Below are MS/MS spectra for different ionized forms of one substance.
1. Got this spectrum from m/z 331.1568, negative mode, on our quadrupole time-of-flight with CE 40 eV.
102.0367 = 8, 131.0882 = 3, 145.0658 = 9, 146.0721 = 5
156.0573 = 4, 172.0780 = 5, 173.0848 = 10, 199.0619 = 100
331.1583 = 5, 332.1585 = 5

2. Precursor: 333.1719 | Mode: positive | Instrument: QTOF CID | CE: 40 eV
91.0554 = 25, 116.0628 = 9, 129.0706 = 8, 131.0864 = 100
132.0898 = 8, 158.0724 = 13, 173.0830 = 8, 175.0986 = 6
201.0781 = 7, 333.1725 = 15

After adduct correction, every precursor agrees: 332.1641 from 331.1568 as [M-H]-, 332.1646 from 333.1719 as [M+H]+.
Which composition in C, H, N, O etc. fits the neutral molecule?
C20H20N4O
Fragment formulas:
from the [M+H]+ precursor, 173.0830 C9H9N4+; 158.0724 C9H8N3+; 131.0864 C10H11+; 116.0628 C9H8+; 91.0554 C7H7+
Q: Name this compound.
N-[3-(5-methyl-1H-1,2,4-triazol-3-yl)phenyl]-1-(2-methylphenyl)cyclopropane-1-carboxamide
Deduced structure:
Cc1nc(-c2cccc(NC(=O)C3(c4ccccc4C)CC3)c2)n[nH]1
